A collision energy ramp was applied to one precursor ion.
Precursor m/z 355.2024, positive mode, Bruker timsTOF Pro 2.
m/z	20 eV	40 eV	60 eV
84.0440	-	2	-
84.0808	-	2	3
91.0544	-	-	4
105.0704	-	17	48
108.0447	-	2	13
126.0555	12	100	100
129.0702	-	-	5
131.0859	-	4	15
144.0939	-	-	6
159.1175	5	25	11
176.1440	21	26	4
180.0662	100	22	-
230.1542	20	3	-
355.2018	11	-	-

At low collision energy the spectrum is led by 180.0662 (C9H10NO3+); at high energy, 126.0555 (C6H8NO2+) takes over.
Note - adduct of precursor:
[M+H]+
Best-fit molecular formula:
C21H26N2O3
Predicted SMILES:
Cc1ccc(C2CCCCN2C(=O)CCn2c(C)cc(O)cc2=O)cc1
